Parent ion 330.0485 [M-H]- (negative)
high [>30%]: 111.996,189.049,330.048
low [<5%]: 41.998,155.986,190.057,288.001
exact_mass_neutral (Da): 331.0546
From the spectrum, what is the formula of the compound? C16H14ClN3OS
Q: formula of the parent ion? C16H13ClN3OS-
Major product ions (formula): 288.001 C13H7ClN3OS-; 190.057 C10H10N2S-; 189.049 C10H9N2S-; 111.996 C5H3ClN-
Functional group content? amide; nitrile; pyridine; thiophene; aryl chloride
Proposed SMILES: CC1CCc2c(sc(NC(=O)c3cccnc3Cl)c2C#N)C1
Instrument: Orbitrap ID-X
Energy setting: NCE 45
